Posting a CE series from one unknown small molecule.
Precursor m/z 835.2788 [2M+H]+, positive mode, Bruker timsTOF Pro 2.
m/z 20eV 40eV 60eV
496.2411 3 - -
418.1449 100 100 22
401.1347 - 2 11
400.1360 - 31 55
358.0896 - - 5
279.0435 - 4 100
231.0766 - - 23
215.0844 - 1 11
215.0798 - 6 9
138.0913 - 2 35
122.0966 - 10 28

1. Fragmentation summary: 279.0435 C12H11N2O4S+; 138.0913 C8H12NO+; 122.0966 C8H12N+
2. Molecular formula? C20H23N3O5S
3. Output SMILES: c1cc(S(=O)(=O)N2CC3CC4CC3C2C4O)ccc1NC(=O)c1oc(C)nc1C
